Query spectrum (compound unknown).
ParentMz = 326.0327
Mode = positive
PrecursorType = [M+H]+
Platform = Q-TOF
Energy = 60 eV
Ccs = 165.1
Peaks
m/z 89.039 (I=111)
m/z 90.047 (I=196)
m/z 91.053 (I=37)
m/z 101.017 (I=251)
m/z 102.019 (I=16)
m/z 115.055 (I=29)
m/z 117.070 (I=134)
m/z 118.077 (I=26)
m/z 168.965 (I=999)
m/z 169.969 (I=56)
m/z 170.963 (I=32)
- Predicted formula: C13H16BrN3S
- What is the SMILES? Cc1nnc(CNC(CC)c2ccccc2Br)s1
